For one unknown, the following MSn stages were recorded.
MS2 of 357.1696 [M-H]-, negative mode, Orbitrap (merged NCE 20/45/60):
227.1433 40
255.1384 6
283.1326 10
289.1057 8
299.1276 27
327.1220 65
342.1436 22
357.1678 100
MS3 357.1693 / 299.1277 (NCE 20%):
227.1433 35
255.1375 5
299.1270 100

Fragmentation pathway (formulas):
C21H25O5-, minus C3H6O gives C18H19O4-
1. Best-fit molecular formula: C21H26O5
2. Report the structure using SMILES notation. COc1c2cc(c(O)c1OC)-c1cc(ccc1O)CCC(O)CCCC2
